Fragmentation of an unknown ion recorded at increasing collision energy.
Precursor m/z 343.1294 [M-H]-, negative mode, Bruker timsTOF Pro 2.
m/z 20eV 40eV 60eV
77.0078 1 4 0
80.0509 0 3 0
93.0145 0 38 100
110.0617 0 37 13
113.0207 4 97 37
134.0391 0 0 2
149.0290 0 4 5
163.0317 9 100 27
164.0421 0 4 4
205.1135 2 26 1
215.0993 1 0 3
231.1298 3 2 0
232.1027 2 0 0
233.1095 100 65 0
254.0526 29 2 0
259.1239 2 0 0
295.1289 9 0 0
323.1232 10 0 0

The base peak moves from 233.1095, C13H14FN2O-, at the lowest energy to 93.0145, C6H2F-, at the highest.
Assigned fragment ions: 323.1232 C16H20FN2O2S-, 254.0526 C11H11FN2O2S-, 233.1095 C13H14FN2O-, 205.1135 C12H14FN2-, 163.0317 C8H4FN2O-, 113.0207 C6H3F2-, 93.0145 C6H2F-. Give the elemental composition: C16H22F2N2O2S. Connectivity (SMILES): N(Cc1cc(F)ccc1F)(C(=O)NCCS(C)=O)C1CCCC1.
